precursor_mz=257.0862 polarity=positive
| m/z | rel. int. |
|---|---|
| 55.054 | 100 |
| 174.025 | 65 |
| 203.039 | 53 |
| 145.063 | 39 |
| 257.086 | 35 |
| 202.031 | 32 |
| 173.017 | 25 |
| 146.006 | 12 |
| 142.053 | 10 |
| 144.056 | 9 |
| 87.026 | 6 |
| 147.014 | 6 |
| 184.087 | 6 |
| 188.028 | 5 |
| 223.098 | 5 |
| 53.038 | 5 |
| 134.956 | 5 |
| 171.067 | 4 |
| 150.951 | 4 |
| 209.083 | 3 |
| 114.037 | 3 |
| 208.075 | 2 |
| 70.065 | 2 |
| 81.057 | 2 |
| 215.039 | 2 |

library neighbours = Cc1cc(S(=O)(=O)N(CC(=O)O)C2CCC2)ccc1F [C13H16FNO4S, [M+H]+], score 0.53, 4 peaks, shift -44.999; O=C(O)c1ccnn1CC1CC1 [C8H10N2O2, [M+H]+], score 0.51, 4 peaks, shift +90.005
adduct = [M+H]+
candidate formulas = C9H15ClF2N2O2 (-0.3 ppm), C7H11F3N4O3 (+2.3 ppm), C10H19ClFO2P (-2.3 ppm), C13H12N4S (+2.6 ppm), C9H17FO5S (+3.3 ppm); 13 CHNOPSFCl formulas within 5 ppm
formula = C13H12N4S
smiles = C=C(C)CSc1nnc2c(n1)[nH]c1ccccc12
name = Rbin-1
instrument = Orbitrap ID-X
collision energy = 45% (normalized)
